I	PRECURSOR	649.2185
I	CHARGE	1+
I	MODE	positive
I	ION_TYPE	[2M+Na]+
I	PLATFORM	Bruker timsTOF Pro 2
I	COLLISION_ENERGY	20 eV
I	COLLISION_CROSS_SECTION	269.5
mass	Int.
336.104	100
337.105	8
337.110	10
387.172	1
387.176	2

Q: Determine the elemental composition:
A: C13H14F3N5O
Q: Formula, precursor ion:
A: C26H28F6N10NaO2+
